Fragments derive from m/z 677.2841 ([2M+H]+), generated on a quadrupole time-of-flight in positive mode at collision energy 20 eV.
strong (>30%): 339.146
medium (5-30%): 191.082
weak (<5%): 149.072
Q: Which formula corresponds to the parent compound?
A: C18H18N4O3
Q: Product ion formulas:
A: 339.146 C18H19N4O3+; 149.072 C8H9N2O+
Q: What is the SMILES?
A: n1oc(NCc2ccc(C(=O)NC)cc2)nc1-c1cccc(OC)c1
Q: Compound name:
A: 4-({[3-(3-methoxyphenyl)-1,2,4-oxadiazol-5-yl]amino}methyl)-N-methylbenzamide
